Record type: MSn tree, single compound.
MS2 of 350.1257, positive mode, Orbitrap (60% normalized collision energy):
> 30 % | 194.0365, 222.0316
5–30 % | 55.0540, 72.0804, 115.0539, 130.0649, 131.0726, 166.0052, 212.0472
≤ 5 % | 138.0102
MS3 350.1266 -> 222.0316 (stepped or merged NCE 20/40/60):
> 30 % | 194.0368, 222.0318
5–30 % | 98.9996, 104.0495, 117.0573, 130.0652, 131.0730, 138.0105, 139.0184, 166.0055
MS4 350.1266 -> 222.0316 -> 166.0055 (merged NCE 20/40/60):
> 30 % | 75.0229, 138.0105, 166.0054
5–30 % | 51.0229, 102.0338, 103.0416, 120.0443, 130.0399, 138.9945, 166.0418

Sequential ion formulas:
C17H21ClN3O3+ -(C6H12N2O)-> C11H9ClNO2+ -(C3H4O)-> C8H5ClNO+
Which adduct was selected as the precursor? [M+H]+. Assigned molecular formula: C17H20ClN3O3. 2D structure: CC1(C)CNC(=O)CN1C(=O)c1cc(N2CCCC2=O)ccc1Cl.
